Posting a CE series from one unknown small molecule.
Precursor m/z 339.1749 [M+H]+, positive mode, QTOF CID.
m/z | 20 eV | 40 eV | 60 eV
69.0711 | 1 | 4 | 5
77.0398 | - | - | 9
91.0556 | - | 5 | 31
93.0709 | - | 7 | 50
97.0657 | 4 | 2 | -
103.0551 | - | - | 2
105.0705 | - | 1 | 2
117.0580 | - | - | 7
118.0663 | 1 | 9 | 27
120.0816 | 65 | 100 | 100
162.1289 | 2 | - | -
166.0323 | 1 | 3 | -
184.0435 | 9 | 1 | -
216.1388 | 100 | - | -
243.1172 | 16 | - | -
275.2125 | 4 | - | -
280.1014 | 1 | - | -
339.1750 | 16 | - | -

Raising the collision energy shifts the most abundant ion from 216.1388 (C14H18NO+) to 120.0816 (C8H10N+).
What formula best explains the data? C17H26N2O3S
SMILES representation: CC(C)NS(=O)(=O)Cc1ccccc1CNC(=O)C1CCCC1
Which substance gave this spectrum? N-[(2-{[(propan-2-yl)sulfamoyl]methyl}phenyl)methyl]cyclopentanecarboxamide
